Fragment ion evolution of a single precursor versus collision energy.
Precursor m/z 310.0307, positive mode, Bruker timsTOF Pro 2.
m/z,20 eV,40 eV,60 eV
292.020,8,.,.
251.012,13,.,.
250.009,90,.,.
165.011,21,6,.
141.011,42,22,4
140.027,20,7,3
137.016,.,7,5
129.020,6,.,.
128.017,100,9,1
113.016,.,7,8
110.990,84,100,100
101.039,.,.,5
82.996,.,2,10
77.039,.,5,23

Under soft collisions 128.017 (C5H6NOS+) leads; under hard collisions 110.990 (C5H3OS+) leads.
Question: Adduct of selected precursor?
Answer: [M+H]+
Question: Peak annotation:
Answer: 250.009 C12H9ClNOS+, 165.011 C9H6ClO+, 140.027 C7H7ClN+, 128.017 C5H6NOS+, 110.990 C5H3OS+, 77.039 C6H5+
Question: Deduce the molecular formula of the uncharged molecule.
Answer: C14H12ClNO3S
Question: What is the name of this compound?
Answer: 3-(2-chlorophenyl)-3-[(thiophen-2-yl)formamido]propanoic acid
Question: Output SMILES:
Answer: O=C(O)CC(NC(=O)c1cccs1)c1ccccc1Cl
